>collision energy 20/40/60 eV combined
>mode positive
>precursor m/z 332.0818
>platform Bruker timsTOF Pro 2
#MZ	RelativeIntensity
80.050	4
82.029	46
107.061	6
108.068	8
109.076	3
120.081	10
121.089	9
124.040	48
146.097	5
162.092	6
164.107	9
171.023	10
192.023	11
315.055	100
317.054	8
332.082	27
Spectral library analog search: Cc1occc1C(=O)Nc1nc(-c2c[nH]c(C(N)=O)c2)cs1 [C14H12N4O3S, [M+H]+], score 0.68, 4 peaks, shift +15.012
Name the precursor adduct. [M+H]+
Which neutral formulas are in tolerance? C14H13N5O3S (+1.9 ppm), C10H17F3N3O2PS (+4.2 ppm), C11H17N5O3S2 (-8.3 ppm), C10H15F2NO9 (+9.2 ppm); 79 CHNOPSFCl formulas within 10 ppm
What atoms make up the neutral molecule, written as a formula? C14H13N5O3S
Precursor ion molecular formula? C14H14N5O3S+
Product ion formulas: 315.055 C14H11N4O3S+, 192.023 C8H6N3OS+, 124.040 C6H6NO2+, 82.029 C4H4NO+, 80.050 C5H6N+
Give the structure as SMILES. c1(-c2c[nH]c(C(N)=O)c2)csc(NC(=O)c2c(C)noc2C)n1
Molecule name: N-[4-(5-carbamoyl-1H-pyrrol-3-yl)-1,3-thiazol-2-yl]-3,5-dimethyl-1,2-oxazole-4-carboxamide
